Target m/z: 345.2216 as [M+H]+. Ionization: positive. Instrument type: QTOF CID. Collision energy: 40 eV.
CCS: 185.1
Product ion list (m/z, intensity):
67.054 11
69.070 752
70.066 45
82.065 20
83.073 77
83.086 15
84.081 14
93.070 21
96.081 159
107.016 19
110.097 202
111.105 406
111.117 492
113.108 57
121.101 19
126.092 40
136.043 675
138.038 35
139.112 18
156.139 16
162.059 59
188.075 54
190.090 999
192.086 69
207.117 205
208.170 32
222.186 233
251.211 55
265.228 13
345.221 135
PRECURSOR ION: C17H33N2O3S+
FRAGMENTS: 190.090 C8H16NO2S+, 136.043 C4H10NO2S+, 111.117 C8H15+, 111.105 C7H13N+, 69.070 C5H9+
FORMULA: C17H32N2O3S
RDBE: 3
SMILES: CC(CC1CCCC1)C(=O)NC1CCN(CCS(C)(=O)=O)CC1
